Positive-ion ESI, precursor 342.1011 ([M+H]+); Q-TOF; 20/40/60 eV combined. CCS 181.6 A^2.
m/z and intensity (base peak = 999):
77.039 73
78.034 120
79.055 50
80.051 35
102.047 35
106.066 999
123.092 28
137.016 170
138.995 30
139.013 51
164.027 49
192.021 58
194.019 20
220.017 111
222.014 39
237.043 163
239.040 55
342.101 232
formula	C18H16ClN3O2
groups	amide; benzene ring; pyridine; aryl chloride
smiles	n1cccc(C(C)NC(=O)Cc2coc(-c3ccc(Cl)cc3)n2)c1
